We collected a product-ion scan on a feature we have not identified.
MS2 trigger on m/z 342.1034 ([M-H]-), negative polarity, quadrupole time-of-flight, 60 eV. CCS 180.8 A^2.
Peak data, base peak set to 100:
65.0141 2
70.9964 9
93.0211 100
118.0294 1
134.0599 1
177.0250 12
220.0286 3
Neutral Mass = 343.1103
Precursor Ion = C16H16N5O2S-
Fragments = 220.0286 C8H6N5OS-, 177.0250 C7H5N4S-
Formula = C16H17N5O2S
Smiles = COc1cccc(CN(C)C(=O)c2sc(-c3nnc[nH]3)nc2C)c1
